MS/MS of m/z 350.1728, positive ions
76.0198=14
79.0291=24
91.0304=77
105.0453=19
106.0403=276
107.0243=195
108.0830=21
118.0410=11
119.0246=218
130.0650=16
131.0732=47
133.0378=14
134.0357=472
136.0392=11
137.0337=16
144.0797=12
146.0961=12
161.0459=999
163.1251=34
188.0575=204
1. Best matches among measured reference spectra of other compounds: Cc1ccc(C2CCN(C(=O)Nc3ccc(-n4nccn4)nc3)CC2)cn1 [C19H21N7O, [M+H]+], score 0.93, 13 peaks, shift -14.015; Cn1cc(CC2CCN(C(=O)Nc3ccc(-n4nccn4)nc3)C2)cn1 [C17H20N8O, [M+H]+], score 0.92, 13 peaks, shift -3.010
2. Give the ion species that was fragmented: [M+H]+
3. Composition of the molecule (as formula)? C18H19N7O
4. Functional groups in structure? urea; pyridine; piperidine
5. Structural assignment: O=C(Nc1ccc(-n2nccn2)nc1)N1CCC(c2cccnc2)CC1
6. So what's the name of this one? 4-(pyridin-3-yl)-N-[6-(2H-1,2,3-triazol-2-yl)pyridin-3-yl]piperidine-1-carboxamide
7. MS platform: Bruker timsTOF Pro 2
8. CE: 60 eV
9. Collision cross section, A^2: 150.2
